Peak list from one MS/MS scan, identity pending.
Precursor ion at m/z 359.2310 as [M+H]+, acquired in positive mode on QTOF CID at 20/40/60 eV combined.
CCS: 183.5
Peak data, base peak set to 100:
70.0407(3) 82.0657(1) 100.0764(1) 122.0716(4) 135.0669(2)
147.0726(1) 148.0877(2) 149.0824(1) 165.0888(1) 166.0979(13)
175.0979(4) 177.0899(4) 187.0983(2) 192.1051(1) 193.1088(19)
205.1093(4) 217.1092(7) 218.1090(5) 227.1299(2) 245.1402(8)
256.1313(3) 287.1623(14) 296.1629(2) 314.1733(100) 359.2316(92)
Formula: C17H26N8O
Groups: alcohol, tertiary amine, pyrrolidine, pyrimidine
Smiles: CN(C)CC1CC(O)CN1c1cc(NCC2(n3cncn3)CC2)ncn1
